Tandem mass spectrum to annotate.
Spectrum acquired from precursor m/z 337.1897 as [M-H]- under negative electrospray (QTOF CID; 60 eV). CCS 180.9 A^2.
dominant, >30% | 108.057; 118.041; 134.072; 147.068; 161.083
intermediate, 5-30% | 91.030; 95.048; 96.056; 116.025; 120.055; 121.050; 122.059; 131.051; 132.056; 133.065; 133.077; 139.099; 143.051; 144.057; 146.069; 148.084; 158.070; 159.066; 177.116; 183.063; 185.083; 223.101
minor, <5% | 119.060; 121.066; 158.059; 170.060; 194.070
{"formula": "C17H22N8", "smiles": "Cc1nnc(C2CN(C)CC23CN(c2nnc(C)c(C)c2C#N)C3)[nH]1"}
